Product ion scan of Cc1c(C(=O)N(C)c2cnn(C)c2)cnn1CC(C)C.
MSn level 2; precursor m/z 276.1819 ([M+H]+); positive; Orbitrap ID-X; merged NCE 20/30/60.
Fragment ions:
strong (>30%): 109.0399 [C5H5N2O+] 165.1024 [C9H13N2O+] 220.1195 [C10H14N5O+] 276.1820 [C14H22N5O+]
medium (5-30%): 42.0340 [C2H4N+] 57.0699 [C4H9+] 83.0605 [C4H7N2+] 110.0714 [C5H8N3+] 112.0870 [C5H10N3+] 138.0662 [C6H8N3O+]
weak (<5%): 71.0605 95.0606 [C5H7N2+]
